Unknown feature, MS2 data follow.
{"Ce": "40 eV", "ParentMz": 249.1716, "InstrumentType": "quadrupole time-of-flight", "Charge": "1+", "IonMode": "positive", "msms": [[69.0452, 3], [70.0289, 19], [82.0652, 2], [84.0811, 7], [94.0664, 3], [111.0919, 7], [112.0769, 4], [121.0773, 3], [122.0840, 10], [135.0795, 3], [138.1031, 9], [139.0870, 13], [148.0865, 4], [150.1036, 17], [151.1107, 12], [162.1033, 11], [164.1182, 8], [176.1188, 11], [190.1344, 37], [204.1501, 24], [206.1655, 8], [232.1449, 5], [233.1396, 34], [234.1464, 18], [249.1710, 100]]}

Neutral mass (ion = [M+H]+): 249.1716 - 1.0073 = 248.1643 Da.
6 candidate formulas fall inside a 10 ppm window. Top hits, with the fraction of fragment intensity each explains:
C10H21FN4O2 -2.1 ppm, 64%
C13H20N4O +2.5 ppm, 98%
C11H25N2O2P -4.2 ppm, 60%
C13H28S2 +4.4 ppm, 19%
C13H20N4O (+2.5 ppm, RDBE 6) gives the best fit to the product ions.
Assign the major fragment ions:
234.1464 C12H18N4O+, loss of a methyl radical (CH3)
233.1396 C12H17N4O+, loss of CH4
204.1501 C12H18N3+, loss of formamide (or NH3 + CO) (CH3NO)
190.1344 C11H16N3+, loss of C2H5NO
176.1188 C10H14N3+, loss of C3H7NO
150.1036 C8H12N3+, loss of C5H9NO
70.0289 C3H4NO+, loss of C10H17N3
Substructure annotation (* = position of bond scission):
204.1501 *C1CCCN(c2ccnc(C(C)C)n2)C1
The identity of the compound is CC(C)c1nccc(N2CCCC(C(N)=O)C2)n1, formula C13H20N4O.
